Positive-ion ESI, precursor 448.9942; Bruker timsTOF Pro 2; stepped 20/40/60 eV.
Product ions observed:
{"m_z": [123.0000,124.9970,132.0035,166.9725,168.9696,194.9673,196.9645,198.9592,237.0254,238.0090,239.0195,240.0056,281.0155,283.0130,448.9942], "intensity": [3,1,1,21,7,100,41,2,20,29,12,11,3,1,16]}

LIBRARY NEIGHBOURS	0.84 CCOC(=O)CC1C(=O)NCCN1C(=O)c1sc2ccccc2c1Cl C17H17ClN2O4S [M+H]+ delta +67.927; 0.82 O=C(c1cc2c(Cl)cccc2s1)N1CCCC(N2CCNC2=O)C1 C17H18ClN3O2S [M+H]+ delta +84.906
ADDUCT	[M+H]+
FORMULA	C20H14Cl2N2O2S2
SMILES	O=C(NCCNC(=O)c1sc2ccccc2c1Cl)c1sc2ccccc2c1Cl
